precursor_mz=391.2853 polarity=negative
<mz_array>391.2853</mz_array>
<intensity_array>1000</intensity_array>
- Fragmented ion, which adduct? [M-H]-
- Candidate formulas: C24H40O4 (-0.2 ppm), C22H42F2OS (+0.3 ppm), C19H41ClN4O2 (+2.0 ppm), C18H41N4O3P (+2.4 ppm), C25H36N4 (-3.6 ppm); 10 CHNOPSFCl formulas within 5 ppm
- Deduce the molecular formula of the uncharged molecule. C24H40O4
- State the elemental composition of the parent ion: C24H39O4-
- Hydrogen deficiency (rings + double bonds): 5
- MS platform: Orbitrap ID-X
- Collision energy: NCE 20
